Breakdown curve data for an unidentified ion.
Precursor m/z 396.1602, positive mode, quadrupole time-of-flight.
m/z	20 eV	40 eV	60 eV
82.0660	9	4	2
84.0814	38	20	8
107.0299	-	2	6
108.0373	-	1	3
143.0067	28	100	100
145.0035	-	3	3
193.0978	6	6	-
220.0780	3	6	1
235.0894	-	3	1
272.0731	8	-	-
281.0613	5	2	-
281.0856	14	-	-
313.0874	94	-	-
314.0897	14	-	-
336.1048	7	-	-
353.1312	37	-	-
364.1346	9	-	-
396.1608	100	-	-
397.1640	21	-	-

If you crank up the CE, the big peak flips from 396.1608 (C18H24ClFN5O2+) to 143.0067 (C7H5ClF+).
{"adduct": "[M+H]+", "fragments": "313.0874 C13H15ClFN4O2+, 143.0067 C7H5ClF+, 84.0814 C5H10N+", "formula": "C18H23ClFN5O2", "smiles": "COCCN(Cc1ccc(F)cc1Cl)C(=O)c1cn(C2CCNCC2)nn1", "name": "N-[(2-chloro-4-fluorophenyl)methyl]-N-(2-methoxyethyl)-1-(piperidin-4-yl)-1H-1,2,3-triazole-4-carboxamide"}
